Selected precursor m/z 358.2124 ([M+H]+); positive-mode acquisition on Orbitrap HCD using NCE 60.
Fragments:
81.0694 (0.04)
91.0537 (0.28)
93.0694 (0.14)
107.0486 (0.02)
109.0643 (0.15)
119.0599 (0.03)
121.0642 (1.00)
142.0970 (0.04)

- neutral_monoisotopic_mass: 357.2052
- Ion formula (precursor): C20H28N3O3+
- Formula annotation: C20H27N3O3
- Functional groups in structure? amide; methoxy; urea; benzene ring; piperazine
- Output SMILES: COc1ccccc1C1(C(=O)N2CCN3C(=O)NCC3C2)CCCCC1
